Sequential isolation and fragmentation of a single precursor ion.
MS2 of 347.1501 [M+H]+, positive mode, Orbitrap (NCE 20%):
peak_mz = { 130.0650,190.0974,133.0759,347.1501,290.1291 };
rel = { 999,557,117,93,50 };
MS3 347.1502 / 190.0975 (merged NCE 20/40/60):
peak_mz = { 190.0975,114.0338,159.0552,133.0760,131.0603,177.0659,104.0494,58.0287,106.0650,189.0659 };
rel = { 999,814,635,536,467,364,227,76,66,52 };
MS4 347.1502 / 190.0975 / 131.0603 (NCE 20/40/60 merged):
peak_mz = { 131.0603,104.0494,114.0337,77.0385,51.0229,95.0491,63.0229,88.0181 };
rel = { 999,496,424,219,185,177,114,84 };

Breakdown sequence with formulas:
C20H19N4O2+, minus C10H7NO gives C10H12N3O+, minus C2H5NO gives C8H7N2+
formula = C20H18N4O2
smiles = CNC(=O)c1cc2cc(NC(=O)Cc3c[nH]c4ccccc34)ccc2[nH]1
